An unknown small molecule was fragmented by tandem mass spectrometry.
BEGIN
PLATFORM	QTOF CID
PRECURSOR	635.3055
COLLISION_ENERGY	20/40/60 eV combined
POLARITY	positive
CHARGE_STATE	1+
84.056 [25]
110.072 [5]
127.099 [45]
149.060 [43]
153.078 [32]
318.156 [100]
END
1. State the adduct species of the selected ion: [2M+H]+
2. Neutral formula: C15H19N5O3
3. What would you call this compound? 1-[(2,3-dihydro-1,4-benzodioxin-6-yl)methyl]-3-[1-(4-methyl-4H-1,2,4-triazol-3-yl)ethyl]urea
4. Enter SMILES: CC(NC(=O)NCc1ccc2c(c1)OCCO2)c1nncn1C
